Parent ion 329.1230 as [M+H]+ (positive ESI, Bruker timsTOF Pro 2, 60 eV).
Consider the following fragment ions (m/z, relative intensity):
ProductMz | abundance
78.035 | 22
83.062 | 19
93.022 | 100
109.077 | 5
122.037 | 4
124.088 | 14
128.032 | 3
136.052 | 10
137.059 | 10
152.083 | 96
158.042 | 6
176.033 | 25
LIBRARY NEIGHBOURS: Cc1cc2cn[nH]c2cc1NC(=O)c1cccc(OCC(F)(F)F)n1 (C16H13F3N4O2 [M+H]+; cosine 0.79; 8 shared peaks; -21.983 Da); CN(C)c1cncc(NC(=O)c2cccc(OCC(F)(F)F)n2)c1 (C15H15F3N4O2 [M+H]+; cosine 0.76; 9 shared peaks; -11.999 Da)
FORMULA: C14H15F3N4O2
PRECURSOR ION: C14H16F3N4O2+
FRAGMENTS: 176.033 C7H5F3NO+
SMILES: Cc1nn(C)c(NC(=O)c2cccc(OCC(F)(F)F)n2)c1C
